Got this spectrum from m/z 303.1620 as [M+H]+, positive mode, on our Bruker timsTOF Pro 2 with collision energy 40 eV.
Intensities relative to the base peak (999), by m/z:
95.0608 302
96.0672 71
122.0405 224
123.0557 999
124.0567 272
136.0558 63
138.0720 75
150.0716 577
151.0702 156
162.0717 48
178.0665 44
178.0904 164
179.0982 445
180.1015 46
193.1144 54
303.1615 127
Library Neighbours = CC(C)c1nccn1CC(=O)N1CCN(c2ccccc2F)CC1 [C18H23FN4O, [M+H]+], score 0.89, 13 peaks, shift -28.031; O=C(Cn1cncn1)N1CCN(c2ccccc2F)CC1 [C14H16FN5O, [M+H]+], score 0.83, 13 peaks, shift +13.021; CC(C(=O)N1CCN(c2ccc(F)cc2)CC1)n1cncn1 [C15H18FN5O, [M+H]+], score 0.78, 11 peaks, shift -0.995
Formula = C16H19FN4O
Smiles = Cc1nccn1CC(=O)N1CCN(c2ccc(F)cc2)CC1
